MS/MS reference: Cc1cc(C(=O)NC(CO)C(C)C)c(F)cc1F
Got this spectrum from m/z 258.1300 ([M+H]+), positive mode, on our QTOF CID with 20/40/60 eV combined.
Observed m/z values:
101.020 95
107.030 72
127.036 339 C7H5F2+
155.031 999 C8H5F2O+
172.057 63 C8H8F2NO+
240.120 42 C13H16F2NO+
258.130 86 C13H18F2NO2+
